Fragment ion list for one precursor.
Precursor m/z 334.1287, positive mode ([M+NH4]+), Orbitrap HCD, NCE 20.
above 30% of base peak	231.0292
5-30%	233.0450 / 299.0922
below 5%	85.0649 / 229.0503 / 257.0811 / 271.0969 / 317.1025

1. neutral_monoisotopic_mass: 316.0947
2. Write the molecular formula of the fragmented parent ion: C17H20NO6+
3. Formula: C17H16O6
4. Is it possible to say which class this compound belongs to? Coumarins and derivatives / Furanocoumarins
5. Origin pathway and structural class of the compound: Shikimates and Phenylpropanoids > Coumarins
6. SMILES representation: C=C(C)C(O)COc1c2ccoc2c(OC)c2oc(=O)ccc12
7. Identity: Apaensin
8. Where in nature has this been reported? Angelica dahurica
